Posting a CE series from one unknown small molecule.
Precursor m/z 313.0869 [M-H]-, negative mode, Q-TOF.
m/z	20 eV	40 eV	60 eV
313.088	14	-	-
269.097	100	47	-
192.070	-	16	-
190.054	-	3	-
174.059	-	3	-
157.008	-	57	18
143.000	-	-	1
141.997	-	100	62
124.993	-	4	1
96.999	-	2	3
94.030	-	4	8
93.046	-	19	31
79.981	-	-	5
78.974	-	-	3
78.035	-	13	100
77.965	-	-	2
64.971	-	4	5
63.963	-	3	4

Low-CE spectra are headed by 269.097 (C12H17N2O3S-); high-CE spectra are headed by 78.035 (C5H4N-).
1. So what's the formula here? C13H18N2O5S
2. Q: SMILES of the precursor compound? c1(S(=O)(=O)NCC2CCOC2(C)C)ccc(C(=O)O)nc1
